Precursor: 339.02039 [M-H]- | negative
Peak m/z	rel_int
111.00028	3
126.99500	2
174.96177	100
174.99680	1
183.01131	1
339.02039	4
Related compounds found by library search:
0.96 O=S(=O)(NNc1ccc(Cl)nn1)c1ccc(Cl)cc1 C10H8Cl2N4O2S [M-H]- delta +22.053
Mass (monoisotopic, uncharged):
340.0285
Which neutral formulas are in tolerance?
C10H17ClF3O3PS (0.0 ppm), C14H13ClN2O4S (-2.3 ppm), C15H8N4O4S (+3.1 ppm); 70 CHNOPSFCl formulas within 5 ppm
Elemental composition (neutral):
C14H13ClN2O4S
Annotated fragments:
174.96177 C6H4ClO2S-, 111.00028 C6H4Cl-
Present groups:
carboxylic acid, sulfonamide, benzene ring, pyridine, aryl chloride
Putative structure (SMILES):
O=C(O)CN(Cc1ccccn1)S(=O)(=O)c1cccc(Cl)c1
MS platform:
Orbitrap ID-X
Which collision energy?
merged NCE 15/20/30/60
